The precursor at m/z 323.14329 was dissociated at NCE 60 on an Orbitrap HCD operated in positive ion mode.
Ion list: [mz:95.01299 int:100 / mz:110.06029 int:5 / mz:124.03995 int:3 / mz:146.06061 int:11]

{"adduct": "[M+H]+", "formula": "C16H22N2O3S", "groups": "amide, sulfonamide, benzene ring", "smiles": "C12CCC(C1)C(CNS(=O)(=O)c1ccc(NC(C)=O)cc1)C2"}
